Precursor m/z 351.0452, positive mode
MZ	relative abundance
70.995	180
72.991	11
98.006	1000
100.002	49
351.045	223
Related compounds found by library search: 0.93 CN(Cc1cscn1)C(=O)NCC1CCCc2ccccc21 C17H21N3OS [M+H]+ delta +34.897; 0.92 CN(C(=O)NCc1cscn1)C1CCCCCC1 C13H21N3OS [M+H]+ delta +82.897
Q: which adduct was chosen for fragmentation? [M+H]+
So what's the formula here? C13H13F3N2O2S2
Suggested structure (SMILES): Cc1ccc(S(=O)(=O)N(C)Cc2cscn2)cc1C(F)(F)F
Instrument: Bruker timsTOF Pro 2
Which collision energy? 20/40/60 eV combined
CCS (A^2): 175.1
